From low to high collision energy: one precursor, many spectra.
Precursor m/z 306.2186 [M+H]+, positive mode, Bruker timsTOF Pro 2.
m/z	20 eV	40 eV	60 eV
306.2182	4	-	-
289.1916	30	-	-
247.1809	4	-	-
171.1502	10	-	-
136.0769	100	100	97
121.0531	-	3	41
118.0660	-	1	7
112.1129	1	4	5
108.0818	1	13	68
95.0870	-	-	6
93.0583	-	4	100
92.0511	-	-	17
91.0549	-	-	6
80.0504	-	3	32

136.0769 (C8H10NO+) is most intense at low collision energy but is overtaken by 93.0583 (C6H7N+) at high collision energy.
1. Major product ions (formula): 289.1916 C17H25N2O2+; 171.1502 C9H19N2O+; 136.0769 C8H10NO+; 121.0531 C7H7NO+; 108.0818 C7H10N+; 93.0583 C6H7N+; 92.0511 C6H6N+; 80.0504 C5H6N+
2. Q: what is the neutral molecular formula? C17H27N3O2
3. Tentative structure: C1CCCC(C(CC(N)=O)NC(=O)c2cc[nH]c2C(C)C)C1
